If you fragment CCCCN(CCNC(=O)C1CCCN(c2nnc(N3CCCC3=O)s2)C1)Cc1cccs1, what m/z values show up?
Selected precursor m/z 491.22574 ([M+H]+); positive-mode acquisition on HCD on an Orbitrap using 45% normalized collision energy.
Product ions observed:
mz = np.array([97.01038, 279.09108, 322.13303, 251.09599, 277.07544, 138.09116, 136.07539])
rel_int = np.array([100, 35, 8, 7, 7, 4, 2])
assignment = ["C5H5S+", "C12H15N4O2S+", "C14H20N5O2S+", "C11H15N4OS+", "C12H13N4O2S+", "C8H12NO+", "C8H10NO+"]
